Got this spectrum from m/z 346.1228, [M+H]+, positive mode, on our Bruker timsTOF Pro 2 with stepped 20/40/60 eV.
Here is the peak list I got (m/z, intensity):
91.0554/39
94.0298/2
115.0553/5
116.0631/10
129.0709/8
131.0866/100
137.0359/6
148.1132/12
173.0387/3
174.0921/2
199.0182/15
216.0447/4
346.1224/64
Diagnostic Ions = 91.0554 = benzyl/tropylium
Formula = C17H19N3O3S
Groups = sulfone; urea; benzene ring; pyridine
Smiles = CCC1c2ccccc2CN1C(=O)Nc1cc(S(C)(=O)=O)ccn1
